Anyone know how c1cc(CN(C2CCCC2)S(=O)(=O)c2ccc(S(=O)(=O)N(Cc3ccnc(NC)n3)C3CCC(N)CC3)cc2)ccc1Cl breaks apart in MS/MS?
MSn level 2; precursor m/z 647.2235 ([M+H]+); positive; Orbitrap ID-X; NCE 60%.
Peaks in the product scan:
56.0493	12	C3H6N+
79.0539	23	C6H7+
81.0696	100	C6H9+
98.0962	90	C6H12N+
123.0789	5	C6H9N3+
125.0151	76	C7H6Cl+
137.0820	25	C6H9N4+
138.0899	39	C6H10N4+
